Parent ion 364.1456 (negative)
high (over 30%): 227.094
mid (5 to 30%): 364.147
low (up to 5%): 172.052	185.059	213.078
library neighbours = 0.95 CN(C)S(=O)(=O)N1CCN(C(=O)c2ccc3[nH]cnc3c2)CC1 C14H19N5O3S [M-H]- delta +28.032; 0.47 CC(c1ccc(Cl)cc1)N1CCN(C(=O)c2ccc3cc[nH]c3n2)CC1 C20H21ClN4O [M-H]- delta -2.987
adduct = [M-H]-
candidate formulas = C16H23N5O3S (+2.0 ppm), C15H25ClFN3O4 (+3.1 ppm), C13H27ClF3N3OS (+3.6 ppm), C10H23ClF3N7O2 (-6.9 ppm); 70 CHNOPSFCl formulas within 10 ppm
formula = C16H23N5O3S
precursor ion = C16H22N5O3S-
name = 4-(1H-1,3-benzodiazole-5-carbonyl)-N,N-diethylpiperazine-1-sulfonamide
smiles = c1(C(=O)N2CCN(S(=O)(=O)N(CC)CC)CC2)ccc2[nH]cnc2c1
instrument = Bruker timsTOF Pro 2
collision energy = 40 eV
ccs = 191.5
